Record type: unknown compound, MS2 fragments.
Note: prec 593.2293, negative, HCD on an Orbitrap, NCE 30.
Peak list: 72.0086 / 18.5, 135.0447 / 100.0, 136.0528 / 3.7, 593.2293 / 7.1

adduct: [M-H]-
formula: C35H34N2O7
smiles: Cc1cc(CNC(CO)C(=O)O)c(OCc2cccc(C#N)c2)cc1OCc1cccc(-c2ccc3c(c2)OCCO3)c1C
